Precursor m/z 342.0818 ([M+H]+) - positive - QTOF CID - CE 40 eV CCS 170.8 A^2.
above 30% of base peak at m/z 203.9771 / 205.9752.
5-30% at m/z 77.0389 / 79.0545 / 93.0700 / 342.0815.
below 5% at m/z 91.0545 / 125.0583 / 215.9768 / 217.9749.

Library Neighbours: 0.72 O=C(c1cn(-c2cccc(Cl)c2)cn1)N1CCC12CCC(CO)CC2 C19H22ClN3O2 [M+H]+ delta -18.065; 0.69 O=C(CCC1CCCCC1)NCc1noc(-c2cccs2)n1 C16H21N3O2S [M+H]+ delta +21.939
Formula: C14H20BrN3O2
Fragments: 203.9771 C5H7BrN3O+, 93.0700 C7H9+, 91.0545 C7H7+, 79.0545 C6H7+, 77.0389 C6H5+
Smiles: Cn1ncc(NCC2(CO)CC3(CCC3)C2)c(Br)c1=O
